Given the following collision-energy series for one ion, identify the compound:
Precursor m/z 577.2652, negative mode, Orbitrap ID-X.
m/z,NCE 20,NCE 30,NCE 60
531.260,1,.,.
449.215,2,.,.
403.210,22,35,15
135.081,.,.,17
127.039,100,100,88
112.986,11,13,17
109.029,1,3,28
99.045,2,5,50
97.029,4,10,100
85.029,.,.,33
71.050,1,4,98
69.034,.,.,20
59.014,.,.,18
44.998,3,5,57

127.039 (C6H7O3-) dominates at low energy and 97.029 (C5H5O2-) at high energy.
{"adduct": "[M+HCOO]-", "formula": "C29H40O9", "class": "Steroids and steroid derivatives / Steroid lactones", "smiles": "C1CC(C2=CC(=O)OC2)C2(C)CCC3C(CCC4CC5OC6OC(C)CC(O)C6(O)OC5CC43C=O)C12O", "reported_from": "Asclepias curassavica, Pergularia tomentosa and 8 more"}
